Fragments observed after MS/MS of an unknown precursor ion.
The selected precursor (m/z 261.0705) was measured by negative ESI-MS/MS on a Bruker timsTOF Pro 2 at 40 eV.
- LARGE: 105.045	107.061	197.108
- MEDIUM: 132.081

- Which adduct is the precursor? [M-H]-
- MolecularFormula: C13H14N2O2S
- Suggested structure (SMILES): Cc1ccc(S(=O)(=O)Nc2cc(C)ccn2)cc1
